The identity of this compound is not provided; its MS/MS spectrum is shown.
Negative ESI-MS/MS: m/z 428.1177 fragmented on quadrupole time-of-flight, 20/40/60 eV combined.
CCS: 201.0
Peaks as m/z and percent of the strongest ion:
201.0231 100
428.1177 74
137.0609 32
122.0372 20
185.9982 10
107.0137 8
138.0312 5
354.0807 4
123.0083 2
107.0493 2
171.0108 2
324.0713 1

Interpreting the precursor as [M-H]- gives M = 428.1177 + 1.0073, i.e. 429.1250 Da.
Elemental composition C22H23NO6S (+0.9 ppm, RDBE 12), picked from 208 formulas within 10 ppm.
Peak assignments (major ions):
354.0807 C19H16NO4S-, loss of C3H6O2 (methyl acetate or propionic acid)
201.0231 C8H9O4S-, loss of C14H13NO2
185.9982 C7H6O4S-, loss of C15H16NO2
137.0609 C8H9O2-, loss of C14H13NO4S
122.0372 C7H6O2-, loss of C15H16NO4S
Explained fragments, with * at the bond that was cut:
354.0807 *C(NS(=O)(=O)c1ccc(OC)c(OC)c1)c1cccc2ccccc12
201.0231 *S(=O)(=O)c1ccc(OC)c(OC)c1
137.0609 *c1ccc(OC)c(OC)c1
In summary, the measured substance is CCOC(=O)C(NS(=O)(=O)c1ccc(OC)c(OC)c1)c1cccc2ccccc12, of composition C22H23NO6S.
